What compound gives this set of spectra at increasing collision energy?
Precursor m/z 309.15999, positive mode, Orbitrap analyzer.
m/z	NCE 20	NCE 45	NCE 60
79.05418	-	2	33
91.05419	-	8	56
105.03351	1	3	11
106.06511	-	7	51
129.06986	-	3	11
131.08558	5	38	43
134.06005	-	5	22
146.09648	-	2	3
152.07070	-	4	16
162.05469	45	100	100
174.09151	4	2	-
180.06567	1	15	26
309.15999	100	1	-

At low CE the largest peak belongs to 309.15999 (C19H21N2O2+); by high CE, 162.05469 (C9H8NO2+) is largest.
ADDUCT: [M+H]+
FRAGMENTS: 162.05469 C9H8NO2+, 134.06005 C8H8NO+, 131.08558 C10H11+, 129.06986 C10H9+, 106.06511 C7H8N+, 105.03351 C7H5O+, 91.05419 C7H7+, 79.05418 C6H7+
FORMULA: C19H20N2O2
SMILES: O=C(c1cccc2c1OCCN2)N1CCC(c2ccccc2)C1
